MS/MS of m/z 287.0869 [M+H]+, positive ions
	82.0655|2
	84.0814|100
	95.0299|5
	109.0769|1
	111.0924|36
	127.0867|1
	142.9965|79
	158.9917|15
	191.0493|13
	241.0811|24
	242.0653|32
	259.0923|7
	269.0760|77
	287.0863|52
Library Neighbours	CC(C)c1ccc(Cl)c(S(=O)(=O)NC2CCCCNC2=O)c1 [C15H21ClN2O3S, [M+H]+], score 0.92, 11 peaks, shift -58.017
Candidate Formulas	C13H19O3PS (+1.3 ppm), C12H15FN2O3S (+3.1 ppm), C9H20Cl2N4S (+3.7 ppm); 44 CHNOPSFCl formulas within 10 ppm
Formula	C12H15FN2O3S
Precursor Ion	C12H16FN2O3S+
Fragments	269.0760 C12H14FN2O2S+, 142.9965 C6H4FOS+, 84.0814 C5H10N+
Smiles	O=C1NCCCCC1NS(=O)(=O)c1ccc(F)cc1
Name	4-fluoro-N-(2-oxoazepan-3-yl)benzene-1-sulfonamide
Instrument	Bruker timsTOF Pro 2
Collision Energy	20 eV
Ccs	161.3
